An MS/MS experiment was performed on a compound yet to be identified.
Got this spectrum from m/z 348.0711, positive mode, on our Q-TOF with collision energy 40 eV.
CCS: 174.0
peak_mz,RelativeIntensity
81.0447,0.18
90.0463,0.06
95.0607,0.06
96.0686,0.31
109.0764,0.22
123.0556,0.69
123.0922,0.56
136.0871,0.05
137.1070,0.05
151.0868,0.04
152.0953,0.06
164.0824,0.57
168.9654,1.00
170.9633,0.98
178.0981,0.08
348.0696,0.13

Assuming [M+H]+, subtracting the adduct gives 348.0711 - 1.0073 = 347.0638 Da for the neutral.
The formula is C16H18BrN3O (+1.4 ppm, RDBE 9).
Annotated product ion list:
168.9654 C7H6Br+, loss of C9H13N3O
164.0824 C8H10N3O+, loss of C8H9Br
123.0556 C6H7N2O+, loss of C10H12BrN
96.0686 C5H8N2+, loss of C11H11BrNO
81.0447 C4H5N2+, loss of C12H14BrNO
Fragment-to-structure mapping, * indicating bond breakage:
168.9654 *Cc1cccc(Br)c1
123.0556 *C(=O)c1cc(C)nn1C
96.0686 *c1cc(C)nn1C
We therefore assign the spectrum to Cc1cc(C(=O)N(Cc2cccc(Br)c2)C2CC2)n(C)n1, a compound of formula C16H18BrN3O.
